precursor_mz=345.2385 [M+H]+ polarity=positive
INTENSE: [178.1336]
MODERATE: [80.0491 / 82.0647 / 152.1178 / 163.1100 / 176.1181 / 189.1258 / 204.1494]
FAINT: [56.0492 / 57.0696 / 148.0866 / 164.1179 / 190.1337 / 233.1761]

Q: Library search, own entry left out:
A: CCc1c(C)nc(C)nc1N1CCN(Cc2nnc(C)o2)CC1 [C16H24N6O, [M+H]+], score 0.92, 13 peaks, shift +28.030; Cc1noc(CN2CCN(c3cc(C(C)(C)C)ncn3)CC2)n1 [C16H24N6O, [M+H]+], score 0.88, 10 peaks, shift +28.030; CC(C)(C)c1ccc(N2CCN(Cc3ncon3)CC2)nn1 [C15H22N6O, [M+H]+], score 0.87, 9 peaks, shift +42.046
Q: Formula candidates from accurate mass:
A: C18H36N2S2 (-2.2 ppm), C20H37ClS (+2.2 ppm), C18H28N6O (-3.6 ppm); 10 CHNOPSFCl formulas within 5 ppm
Q: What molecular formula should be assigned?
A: C18H28N6O
Q: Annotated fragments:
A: 204.1494 C12H18N3+, 189.1258 C11H15N3+, 178.1336 C10H16N3+, 176.1181 C10H14N3+, 163.1100 C9H13N3+, 152.1178 C8H14N3+, 82.0647 C5H8N+, 80.0491 C5H6N+
Q: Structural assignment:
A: CC(C)c1noc(CN2CCN(c3ccc(C(C)(C)C)nn3)CC2)n1
Q: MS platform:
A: Orbitrap ID-X
Q: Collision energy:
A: 60% (normalized)
